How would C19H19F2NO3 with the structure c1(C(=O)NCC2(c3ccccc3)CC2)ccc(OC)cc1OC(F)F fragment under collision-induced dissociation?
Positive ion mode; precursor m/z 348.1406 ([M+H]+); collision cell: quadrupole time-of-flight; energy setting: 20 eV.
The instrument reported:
-----
131.0862/5
151.0395/6 C8H7O3+
198.0568/10 C9H9FNO3+
201.0365/100 C9H7F2O3+
328.1349/19 C19H19FNO3+
348.1412/8 C19H20F2NO3+
-----
CCS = 177.7
